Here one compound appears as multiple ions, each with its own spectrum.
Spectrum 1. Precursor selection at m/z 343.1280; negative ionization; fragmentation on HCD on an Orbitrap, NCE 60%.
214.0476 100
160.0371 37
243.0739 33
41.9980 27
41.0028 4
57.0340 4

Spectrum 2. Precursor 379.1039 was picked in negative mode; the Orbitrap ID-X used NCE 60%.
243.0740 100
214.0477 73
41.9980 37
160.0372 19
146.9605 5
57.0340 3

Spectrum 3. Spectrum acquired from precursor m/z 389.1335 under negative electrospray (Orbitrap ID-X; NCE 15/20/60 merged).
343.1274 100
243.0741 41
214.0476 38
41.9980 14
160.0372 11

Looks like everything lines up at 344.1353 from 343.1280 as [M-H]-, 344.1345 from 379.1039 as [M+Cl]-, 344.1353 from 389.1335 as [M+HCOO]- neutral.
Best-fit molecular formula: C16H19F3N2O3
Annotate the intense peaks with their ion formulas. from the [M-H]- precursor, 57.0340 C3H5O-; 41.9980 CNO-; 41.0028 C2HO-
2D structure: CC(C)(C)OC(=O)N1CC(C(=O)Nc2cccc(C(F)(F)F)c2)C1
